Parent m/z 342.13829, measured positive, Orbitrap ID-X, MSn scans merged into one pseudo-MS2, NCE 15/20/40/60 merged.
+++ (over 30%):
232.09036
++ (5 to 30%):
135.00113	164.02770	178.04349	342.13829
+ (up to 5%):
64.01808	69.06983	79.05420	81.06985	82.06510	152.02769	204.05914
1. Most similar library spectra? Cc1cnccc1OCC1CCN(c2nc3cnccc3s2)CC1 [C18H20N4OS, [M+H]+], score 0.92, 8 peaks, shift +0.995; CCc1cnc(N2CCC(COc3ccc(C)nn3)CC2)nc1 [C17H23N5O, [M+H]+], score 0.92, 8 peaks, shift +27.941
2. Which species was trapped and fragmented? [M+H]+
3. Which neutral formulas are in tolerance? C17H19N5OS (-0.1 ppm), C15H21FN3O3P (+1.6 ppm), C13H22ClF2N3O3 (-2.2 ppm), C12H14F3N9 (-4.1 ppm), C15H24N3O2PS (-4.9 ppm); 28 CHNOPSFCl formulas within 5 ppm
4. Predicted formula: C17H19N5OS
5. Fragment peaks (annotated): 232.09036 C12H14N3S+; 164.02770 C7H6N3S+; 135.00113 C6H3N2S+
6. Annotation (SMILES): Cc1ccc(OCC2CCN(c3ncnc4sccc34)CC2)nn1
